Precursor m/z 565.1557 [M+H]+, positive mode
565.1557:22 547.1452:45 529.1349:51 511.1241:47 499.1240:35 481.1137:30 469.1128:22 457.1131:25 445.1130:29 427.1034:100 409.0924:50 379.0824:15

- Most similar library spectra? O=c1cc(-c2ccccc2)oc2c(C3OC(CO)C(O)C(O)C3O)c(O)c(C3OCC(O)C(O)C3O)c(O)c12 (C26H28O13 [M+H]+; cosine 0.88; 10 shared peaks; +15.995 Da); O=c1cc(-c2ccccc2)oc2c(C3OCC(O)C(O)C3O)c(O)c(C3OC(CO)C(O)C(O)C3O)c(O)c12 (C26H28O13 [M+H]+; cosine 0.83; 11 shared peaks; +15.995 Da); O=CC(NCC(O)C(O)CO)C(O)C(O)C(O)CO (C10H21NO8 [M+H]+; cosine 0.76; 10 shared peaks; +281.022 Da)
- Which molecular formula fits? C26H28O14
- Neutral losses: H2O (water) to 547.1452, H4O2 (two waters) to 529.1349
- Key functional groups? phenol; alcohol; benzene ring
- 2D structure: O=c1cc(-c2ccc(O)cc2)oc2c(C3OC(CO)C(O)C(O)C3O)c(O)c(C3OCC(O)C(O)C3O)c(O)c12
- Which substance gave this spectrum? Corymboside
- Producer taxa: Passiflora incarnata, Vicia faba and others
- MS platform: Orbitrap ID-X
- Which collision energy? NCE 20
